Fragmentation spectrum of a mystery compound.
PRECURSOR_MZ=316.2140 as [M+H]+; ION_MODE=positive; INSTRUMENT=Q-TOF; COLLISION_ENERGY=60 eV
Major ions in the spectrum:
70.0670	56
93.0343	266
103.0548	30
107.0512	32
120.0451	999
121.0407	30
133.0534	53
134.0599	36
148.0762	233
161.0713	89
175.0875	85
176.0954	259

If [M+H]+ is correct, the neutral compound is 316.2140 - 1.0073 = 315.2067 Da.
Mass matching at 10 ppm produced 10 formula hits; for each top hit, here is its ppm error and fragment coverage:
C14H26FN5O2 -1.0 ppm, 82%
C9H27ClFN9 +1.7 ppm, 72%
C17H25N5O +2.6 ppm, 99%
The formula C17H25N5O best accounts for the observed fragments, at +2.6 ppm and RDBE 8.
Explained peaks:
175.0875 C10H11N2O+, loss of C7H15N3
161.0713 C9H9N2O+, loss of C8H17N3
148.0762 C9H10NO+, loss of C8H16N4
134.0599 C8H8NO+, loss of C9H18N4
120.0451 C7H6NO+, loss of C10H20N4
103.0548 C8H7+, loss of C9H19N5O
93.0343 C6H5O+, loss of C11H21N5
70.0670 C4H8N+, loss of C13H18N4O
Everything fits 4-(4-{[4-methyl-5-(propan-2-yl)-4H-1,2,4-triazol-3-yl]methyl}piperazin-1-yl)phenol, C17H25N5O, SMILES CC(C)c1nnc(CN2CCN(c3ccc(O)cc3)CC2)n1C.
